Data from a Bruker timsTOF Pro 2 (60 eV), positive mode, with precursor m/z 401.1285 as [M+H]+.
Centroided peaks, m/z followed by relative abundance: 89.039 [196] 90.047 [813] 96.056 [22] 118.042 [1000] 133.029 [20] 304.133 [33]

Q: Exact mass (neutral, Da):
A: 400.1205
Q: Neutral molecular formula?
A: C19H20N4O4S
Q: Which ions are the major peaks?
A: 90.047 C7H6+, 89.039 C7H5+
Q: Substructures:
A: amide, sulfone, benzene ring
Q: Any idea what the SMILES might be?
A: CS(=O)(=O)Cc1ccc(C(=O)Nc2cccc(OCCn3cncn3)c2)cc1
Q: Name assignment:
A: 4-(methanesulfonylmethyl)-N-{3-[2-(1H-1,2,4-triazol-1-yl)ethoxy]phenyl}benzamide
